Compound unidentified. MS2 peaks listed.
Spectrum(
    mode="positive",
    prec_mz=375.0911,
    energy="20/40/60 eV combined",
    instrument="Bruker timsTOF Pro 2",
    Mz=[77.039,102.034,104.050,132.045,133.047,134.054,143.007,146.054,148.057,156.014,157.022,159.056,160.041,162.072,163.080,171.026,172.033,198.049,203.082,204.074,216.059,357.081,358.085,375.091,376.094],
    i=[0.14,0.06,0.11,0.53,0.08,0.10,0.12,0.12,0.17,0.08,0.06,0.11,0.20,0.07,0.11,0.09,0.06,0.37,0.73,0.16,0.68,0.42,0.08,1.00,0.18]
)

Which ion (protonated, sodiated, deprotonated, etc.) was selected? [M+H]+
Assigned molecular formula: C19H16ClFN2O3
Assigned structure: O=C(Cc1noc2ccccc12)N1CCOC(c2ccc(F)c(Cl)c2)C1
